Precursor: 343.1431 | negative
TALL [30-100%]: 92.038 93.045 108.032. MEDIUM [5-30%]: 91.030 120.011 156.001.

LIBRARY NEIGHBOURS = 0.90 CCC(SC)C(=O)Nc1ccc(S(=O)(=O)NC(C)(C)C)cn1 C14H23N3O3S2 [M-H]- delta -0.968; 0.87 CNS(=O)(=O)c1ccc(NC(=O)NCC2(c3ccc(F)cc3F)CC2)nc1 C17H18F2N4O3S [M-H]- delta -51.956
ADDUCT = [M-H]-
NEUTRAL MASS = 344.1518
CANDIDATE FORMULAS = C14H24N4O4S (-4.2 ppm), C16H26Cl2N4 (-8.9 ppm), C10H23F2N6O3P (-9.7 ppm); 63 CHNOPSFCl formulas within 10 ppm
FORMULA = C14H24N4O4S
PRECURSOR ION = C14H23N4O4S-
RDBE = 5
SMILES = CCC(CO)NC(=O)Nc1ccc(S(=O)(=O)NC(C)(C)C)cn1
INSTRUMENT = Bruker timsTOF Pro 2
COLLISION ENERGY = 60 eV
CCS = 199.5
